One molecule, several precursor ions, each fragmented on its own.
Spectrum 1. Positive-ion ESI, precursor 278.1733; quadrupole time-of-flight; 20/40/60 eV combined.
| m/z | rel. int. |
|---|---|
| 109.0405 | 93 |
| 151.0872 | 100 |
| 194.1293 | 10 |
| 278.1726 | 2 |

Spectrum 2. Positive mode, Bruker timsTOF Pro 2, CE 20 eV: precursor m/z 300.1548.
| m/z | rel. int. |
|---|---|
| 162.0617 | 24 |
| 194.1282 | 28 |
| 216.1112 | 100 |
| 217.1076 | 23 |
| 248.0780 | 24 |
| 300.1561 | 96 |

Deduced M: 277.1660 from 278.1733 as [M+H]+, 277.1656 from 300.1548 as [M+Na]+.
1. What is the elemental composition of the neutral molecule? C12H19N7O
2. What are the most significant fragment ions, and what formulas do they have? from the [M+Na]+ precursor, 216.1112 C10H15N3NaO+; 194.1282 C10H16N3O+
3. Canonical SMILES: Cc1cc(C(=O)NC(C)c2nnnn2C)nn1C(C)C
